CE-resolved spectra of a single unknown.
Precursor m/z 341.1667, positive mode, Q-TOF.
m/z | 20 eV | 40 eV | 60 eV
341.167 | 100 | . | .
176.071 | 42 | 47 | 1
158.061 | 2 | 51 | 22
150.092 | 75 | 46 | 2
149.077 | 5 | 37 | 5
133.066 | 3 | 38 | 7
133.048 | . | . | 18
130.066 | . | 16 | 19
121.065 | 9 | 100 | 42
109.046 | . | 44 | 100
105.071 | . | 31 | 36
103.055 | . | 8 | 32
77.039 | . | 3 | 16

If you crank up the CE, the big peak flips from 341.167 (C20H22FN2O2+) to 109.046 (C7H6F+).
{"adduct": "[M+H]+", "fragments": "176.071 C10H10NO2+, 149.077 C10H10F+, 121.065 C8H9O+, 109.046 C7H6F+", "formula": "C20H21FN2O2", "smiles": "O=C(NC1CC(c2cccc(F)c2)C1)N1CCc2ccc(O)cc2C1"}
